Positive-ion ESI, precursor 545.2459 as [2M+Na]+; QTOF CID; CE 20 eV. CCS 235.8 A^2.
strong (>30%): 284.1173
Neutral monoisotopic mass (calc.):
261.1277
State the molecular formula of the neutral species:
C14H16FN3O
Assign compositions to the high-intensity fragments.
284.1173 C14H16FN3NaO+
